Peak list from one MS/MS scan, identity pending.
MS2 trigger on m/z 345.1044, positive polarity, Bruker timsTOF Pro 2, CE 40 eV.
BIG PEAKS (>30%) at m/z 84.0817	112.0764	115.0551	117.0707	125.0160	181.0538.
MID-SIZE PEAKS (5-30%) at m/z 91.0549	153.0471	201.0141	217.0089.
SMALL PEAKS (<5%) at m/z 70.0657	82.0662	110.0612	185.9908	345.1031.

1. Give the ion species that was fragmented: [M+H]+
2. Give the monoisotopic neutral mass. 344.0961
3. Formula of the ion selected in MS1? C15H22ClN2O3S+
4. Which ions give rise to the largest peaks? 125.0160 C7H6Cl+, 117.0707 C9H9+, 115.0551 C9H7+, 112.0764 C6H10NO+, 84.0817 C5H10N+
5. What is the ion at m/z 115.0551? C9H7+
6. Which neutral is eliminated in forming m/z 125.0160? C8H16N2O3S
7. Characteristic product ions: 125.0160 = chlorobenzyl, 91.0549 = benzyl/tropylium, 84.0817 = tetrahydropyridinium (piperidine type)
8. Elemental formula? C15H21ClN2O3S
9. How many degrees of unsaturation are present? 6
10. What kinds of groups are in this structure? lactam, sulfonamide, benzene ring, aryl chloride
11. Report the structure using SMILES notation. CC(C)c1ccc(Cl)c(S(=O)(=O)NC2CCC(=O)N(C)C2)c1
